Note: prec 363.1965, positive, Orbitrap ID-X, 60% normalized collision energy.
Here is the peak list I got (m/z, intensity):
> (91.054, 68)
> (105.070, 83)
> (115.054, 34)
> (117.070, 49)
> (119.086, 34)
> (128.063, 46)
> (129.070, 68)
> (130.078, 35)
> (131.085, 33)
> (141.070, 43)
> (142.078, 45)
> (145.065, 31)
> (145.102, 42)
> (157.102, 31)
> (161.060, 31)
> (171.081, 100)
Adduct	[M+H-2H2O]+
Neutral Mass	398.2093
Precursor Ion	C24H27O3+
Formula	C24H30O5
Class	Fatty alcohols
Smiles	CC#CCC(C)C(O)C=CC1C(O)CC2Oc3c(CCCC(=O)O)cccc3C21
Name	beraprost
